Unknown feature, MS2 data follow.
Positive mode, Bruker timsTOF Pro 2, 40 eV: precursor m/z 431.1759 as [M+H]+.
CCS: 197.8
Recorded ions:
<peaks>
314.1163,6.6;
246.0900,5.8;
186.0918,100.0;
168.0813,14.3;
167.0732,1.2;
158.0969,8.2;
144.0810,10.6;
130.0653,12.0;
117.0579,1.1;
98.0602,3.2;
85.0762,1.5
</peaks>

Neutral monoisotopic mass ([M+H]+): 431.1759 - 1.0073 = 430.1686 Da
Within 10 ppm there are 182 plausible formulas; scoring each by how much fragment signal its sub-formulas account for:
C22H22N8S -0.4 ppm, 100%
C14H26N10O2S2 +1.1 ppm, 100%
C29H22N2O2 +1.2 ppm, 100%
C21H26N4O4S +2.7 ppm, 100%
Explained-intensity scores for C21H26N4O4S and C22H22N8S are indistinguishable; the molecular formula is C21H26N4O4S (+2.7 ppm, RDBE 11).
Reading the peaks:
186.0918 C12H12NO+, loss of C9H15N3O3S
168.0813 C12H10N+, loss of C9H17N3O4S
158.0969 C11H12N+, loss of C10H15N3O4S
144.0810 C10H10N+, loss of C11H17N3O4S
130.0653 C9H8N+, loss of C12H19N3O4S; indolylmethyl (quinolinium)
Putative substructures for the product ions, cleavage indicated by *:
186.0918 *C(=O)CCCc1c[nH]c2ccccc12
158.0969 *CCCc1c[nH]c2ccccc12
144.0810 *CCc1c[nH]c2ccccc12
130.0653 *Cc1c[nH]c2ccccc12
On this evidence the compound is 1-{4-[(3,5-dimethyl-1,2-oxazol-4-yl)sulfonyl]piperazin-1-yl}-4-(1H-indol-3-yl)butan-1-one (C21H26N4O4S), SMILES Cc1noc(C)c1S(=O)(=O)N1CCN(C(=O)CCCc2c[nH]c3ccccc23)CC1.
